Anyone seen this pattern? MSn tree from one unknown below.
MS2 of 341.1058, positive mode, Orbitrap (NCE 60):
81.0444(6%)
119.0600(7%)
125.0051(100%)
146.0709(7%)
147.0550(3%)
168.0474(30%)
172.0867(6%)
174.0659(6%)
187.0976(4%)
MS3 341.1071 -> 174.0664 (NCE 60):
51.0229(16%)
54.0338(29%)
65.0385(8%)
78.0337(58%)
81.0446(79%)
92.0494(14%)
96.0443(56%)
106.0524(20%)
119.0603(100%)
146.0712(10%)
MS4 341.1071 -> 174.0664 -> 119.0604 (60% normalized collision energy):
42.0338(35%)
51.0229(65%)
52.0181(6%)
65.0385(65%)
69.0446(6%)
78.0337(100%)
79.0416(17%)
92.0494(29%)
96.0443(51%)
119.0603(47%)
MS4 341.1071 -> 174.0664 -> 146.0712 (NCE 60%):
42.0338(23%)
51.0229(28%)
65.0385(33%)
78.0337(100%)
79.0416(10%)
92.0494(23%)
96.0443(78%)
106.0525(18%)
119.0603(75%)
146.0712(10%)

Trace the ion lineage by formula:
C17H17N4O2S+ -(C8H9NOS)-> C9H8N3O+ -(C2HNO)-> C7H7N2+
C17H17N4O2S+ -(C8H9NOS)-> C9H8N3O+ -(CO)-> C8H8N3+
1. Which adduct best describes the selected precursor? [M+H]+
2. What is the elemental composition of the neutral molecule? C17H16N4O2S
3. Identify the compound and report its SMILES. Cc1csc(C(=O)NCCn2ccn3nc(-c4ccco4)cc23)c1
